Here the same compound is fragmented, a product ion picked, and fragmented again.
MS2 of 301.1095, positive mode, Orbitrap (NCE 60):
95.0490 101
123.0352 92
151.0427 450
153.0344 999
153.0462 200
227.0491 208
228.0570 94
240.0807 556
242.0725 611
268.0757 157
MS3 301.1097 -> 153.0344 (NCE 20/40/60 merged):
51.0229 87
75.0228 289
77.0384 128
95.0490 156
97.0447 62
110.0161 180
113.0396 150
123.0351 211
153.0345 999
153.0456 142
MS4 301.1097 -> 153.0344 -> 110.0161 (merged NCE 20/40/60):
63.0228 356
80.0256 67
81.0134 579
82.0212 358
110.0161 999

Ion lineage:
C15H14FN4O2+ -(C7H8N4)-> C8H6FO2+ -(C2H3O)-> C6H3FO+
- Identify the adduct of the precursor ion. [M+H]+
- What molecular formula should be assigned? C15H13FN4O2
- Structure, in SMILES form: N(C(=O)c1ccc(OC)c(F)c1)c1cccn2c(C)nnc12
- Molecule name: 3-FLUORO-4-METHOXY-N-{3-METHYL-[1,2,4]TRIAZOLO[4,3-A]PYRIDIN-8-YL}BENZAMIDE
